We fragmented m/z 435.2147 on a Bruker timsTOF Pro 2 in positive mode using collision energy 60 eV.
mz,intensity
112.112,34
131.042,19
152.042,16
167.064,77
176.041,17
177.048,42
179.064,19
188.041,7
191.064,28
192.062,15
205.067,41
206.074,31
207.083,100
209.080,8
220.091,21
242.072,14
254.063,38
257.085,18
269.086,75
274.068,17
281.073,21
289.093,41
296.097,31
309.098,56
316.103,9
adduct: [M+H]+
formula: C21H28F2N6S
smiles: Cc1sc2nc(CN3CCC(C)CC3)nc(N(C)Cc3nccn3C(F)F)c2c1C
